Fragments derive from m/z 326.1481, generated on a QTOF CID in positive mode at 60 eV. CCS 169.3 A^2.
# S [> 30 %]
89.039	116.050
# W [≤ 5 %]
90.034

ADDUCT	[M+H]+
CANDIDATE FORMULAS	C18H22ClF2N (-0.2 ppm), C11H16FN9O2 (-0.8 ppm), C16H18F3N3O (+1.9 ppm), C13H25ClFN3OS (+5.3 ppm); 36 CHNOPSFCl formulas within 10 ppm
FORMULA	C16H18F3N3O
SMILES	CC(=O)NC1CCC(C(F)(F)F)N(Cc2cccc(C#N)c2)C1
NAME	N-{1-[(3-cyanophenyl)methyl]-6-(trifluoromethyl)piperidin-3-yl}acetamide
